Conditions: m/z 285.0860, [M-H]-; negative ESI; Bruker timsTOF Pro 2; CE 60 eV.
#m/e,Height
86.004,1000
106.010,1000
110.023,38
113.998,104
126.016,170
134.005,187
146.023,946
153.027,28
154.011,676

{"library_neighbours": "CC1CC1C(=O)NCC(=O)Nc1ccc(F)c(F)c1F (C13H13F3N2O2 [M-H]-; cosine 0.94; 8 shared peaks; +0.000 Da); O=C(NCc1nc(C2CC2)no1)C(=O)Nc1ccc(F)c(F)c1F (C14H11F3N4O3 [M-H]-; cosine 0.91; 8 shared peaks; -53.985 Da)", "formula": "C13H13F3N2O2", "fragments": "154.011 C7H2F2NO-, 146.023 C6H3F3N-, 134.005 C7HFNO-, 126.016 C6H2F2N-, 106.010 C6HFN-", "smiles": "O=C(CNC(=O)C1CCC1)Nc1ccc(F)c(F)c1F", "name": "2-(cyclobutylformamido)-N-(2,3,4-trifluorophenyl)acetamide"}
